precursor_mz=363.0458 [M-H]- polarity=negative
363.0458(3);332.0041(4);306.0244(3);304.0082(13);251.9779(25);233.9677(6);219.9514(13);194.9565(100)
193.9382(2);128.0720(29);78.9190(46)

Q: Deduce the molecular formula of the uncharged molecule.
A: C15H17BrN4O2
Q: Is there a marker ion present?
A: 78.9190 = bromide
Q: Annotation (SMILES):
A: c1cc(Br)cc2c(C(=O)N3CCCCC3C(=O)NC)n[nH]c12
Q: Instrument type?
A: Bruker timsTOF Pro 2
Q: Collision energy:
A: 40 eV
Q: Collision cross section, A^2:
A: 177.9
